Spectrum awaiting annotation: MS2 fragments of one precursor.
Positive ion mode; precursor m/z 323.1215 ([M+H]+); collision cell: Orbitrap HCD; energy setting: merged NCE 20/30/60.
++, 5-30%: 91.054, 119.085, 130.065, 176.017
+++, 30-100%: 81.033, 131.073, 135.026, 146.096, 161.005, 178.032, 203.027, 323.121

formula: C19H18N2OS
smiles: Cc1cc(C)c(C=NNC(=O)c2csc3ccccc23)c(C)c1
